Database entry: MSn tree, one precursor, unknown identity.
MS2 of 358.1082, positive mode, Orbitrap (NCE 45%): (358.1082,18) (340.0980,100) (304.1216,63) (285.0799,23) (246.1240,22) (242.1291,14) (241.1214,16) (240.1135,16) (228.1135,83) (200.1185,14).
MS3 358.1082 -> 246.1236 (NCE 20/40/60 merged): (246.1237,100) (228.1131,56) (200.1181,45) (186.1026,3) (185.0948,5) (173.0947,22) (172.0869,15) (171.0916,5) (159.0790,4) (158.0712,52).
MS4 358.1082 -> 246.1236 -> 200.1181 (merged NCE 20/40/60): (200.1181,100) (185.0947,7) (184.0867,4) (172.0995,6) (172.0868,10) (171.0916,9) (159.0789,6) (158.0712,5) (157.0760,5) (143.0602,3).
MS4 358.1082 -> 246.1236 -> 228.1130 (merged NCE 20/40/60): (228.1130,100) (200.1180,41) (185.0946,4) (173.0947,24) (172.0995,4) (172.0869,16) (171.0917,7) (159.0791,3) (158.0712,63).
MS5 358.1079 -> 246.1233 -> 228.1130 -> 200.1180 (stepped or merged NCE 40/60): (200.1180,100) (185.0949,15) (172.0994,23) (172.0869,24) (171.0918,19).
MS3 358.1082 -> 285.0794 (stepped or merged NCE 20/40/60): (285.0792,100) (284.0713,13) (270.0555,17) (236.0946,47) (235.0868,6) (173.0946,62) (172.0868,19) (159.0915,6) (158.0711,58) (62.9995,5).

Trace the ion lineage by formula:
C16H22Cl2N3O2+ -(C3H6Cl2)-> C13H16N3O2+ -(CH2O2)-> C12H14N3+
C16H22Cl2N3O2+ -(C3H6Cl2)-> C13H16N3O2+ -(H2O)-> C13H14N3O+ -(CO)-> C12H14N3+
C16H22Cl2N3O2+ -(ClH8NO)-> C16H14ClN2O+
{"adduct": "[M+H]+", "formula": "C16H21Cl2N3O2", "class": "Benzimidazoles", "smiles": "Cn1c(CCCC(=O)O)nc2cc(N(CCCl)CCCl)ccc21", "name": "Bendamustine"}
